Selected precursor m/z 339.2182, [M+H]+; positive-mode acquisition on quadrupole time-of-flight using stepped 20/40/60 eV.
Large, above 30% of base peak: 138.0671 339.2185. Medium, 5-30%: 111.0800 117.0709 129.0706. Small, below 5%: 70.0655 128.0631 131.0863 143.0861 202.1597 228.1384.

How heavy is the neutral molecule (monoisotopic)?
338.2107
Candidate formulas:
C20H26N4O (+0.8 ppm), C10H27FN10S (-4.6 ppm), C16H34O5S (-5.2 ppm), C14H28F2N4O3 (-6.0 ppm); 25 CHNOPSFCl formulas within 10 ppm
Which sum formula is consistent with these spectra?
C20H26N4O
Q: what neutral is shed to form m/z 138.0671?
C14H19N
Unsaturation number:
10
Substructures:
amide; benzene ring; pyrrolidine; pyrazole
Can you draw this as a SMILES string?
Cc1nn(C)c(N)c1C(=O)N1CCCC1C1CCCc2ccccc21
So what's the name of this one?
1,3-dimethyl-4-[2-(1,2,3,4-tetrahydronaphthalen-1-yl)pyrrolidine-1-carbonyl]-1H-pyrazol-5-amine
